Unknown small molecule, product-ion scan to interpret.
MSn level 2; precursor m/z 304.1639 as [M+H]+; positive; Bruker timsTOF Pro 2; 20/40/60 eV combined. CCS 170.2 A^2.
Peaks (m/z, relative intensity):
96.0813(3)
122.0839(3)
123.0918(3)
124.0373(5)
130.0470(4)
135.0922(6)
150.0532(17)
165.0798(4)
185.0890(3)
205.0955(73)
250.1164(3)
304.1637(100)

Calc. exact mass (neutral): 303.1558. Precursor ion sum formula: C14H21F3N3O+. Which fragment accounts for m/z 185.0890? C9H11F2N2+. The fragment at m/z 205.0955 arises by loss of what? C5H9NO. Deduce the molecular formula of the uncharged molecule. C14H20F3N3O. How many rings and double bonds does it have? 5. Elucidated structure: C=CC(C)NC(=O)C(C)c1c(C)nn(CC(F)(F)F)c1C.
